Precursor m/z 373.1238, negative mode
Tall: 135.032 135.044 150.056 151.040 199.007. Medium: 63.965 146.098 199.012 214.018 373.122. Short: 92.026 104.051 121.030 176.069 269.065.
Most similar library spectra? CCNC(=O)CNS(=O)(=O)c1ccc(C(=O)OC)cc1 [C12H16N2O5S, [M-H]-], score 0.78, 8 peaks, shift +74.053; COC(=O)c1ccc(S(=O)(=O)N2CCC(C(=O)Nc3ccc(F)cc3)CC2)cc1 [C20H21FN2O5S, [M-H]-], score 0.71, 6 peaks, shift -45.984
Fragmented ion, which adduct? [M-H]-
Formula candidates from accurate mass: C15H21F2N4O3P (-2.3 ppm), C19H22N2O4S (+2.8 ppm), C14H28FO6PS (-4.7 ppm), C12H23FN2O10 (-6.9 ppm), C11H20F6N2O5 (+9.2 ppm); 114 CHNOPSFCl formulas within 10 ppm
Elemental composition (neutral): C19H22N2O4S
Label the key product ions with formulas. 214.018 C8H8NO4S-, 199.007 C8H7O4S-, 146.098 C10H12N-, 135.044 C8H7O2-, 92.026 C6H4O-
From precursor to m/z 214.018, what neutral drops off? C11H13N
Putative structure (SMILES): COC(=O)c1ccc(S(=O)(=O)NCCN2CCc3ccccc3C2)cc1
Exam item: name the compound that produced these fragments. methyl 4-{[2-(1,2,3,4-tetrahydroisoquinolin-2-yl)ethyl]sulfamoyl}benzoate
Instrument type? Bruker timsTOF Pro 2
CE: 40 eV
Collision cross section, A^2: 194.0
